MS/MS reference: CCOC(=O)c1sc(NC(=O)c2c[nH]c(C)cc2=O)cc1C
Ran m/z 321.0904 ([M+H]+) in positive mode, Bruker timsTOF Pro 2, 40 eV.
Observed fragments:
80.0502:8[C5H6N+] 92.0502:12[C6H6N+] 108.0450:8[C6H6NO+] 113.0301:6[C5H7NS+] 114.0373:4[C5H8NS+] 136.0398:100[C7H6NO2+] 186.0586:3[C8H12NO2S+] 231.0595:8[C12H11N2OS+] 275.0494:43[C13H11N2O3S+] 303.0809:5[C15H15N2O3S+]
CCS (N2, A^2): 177.7
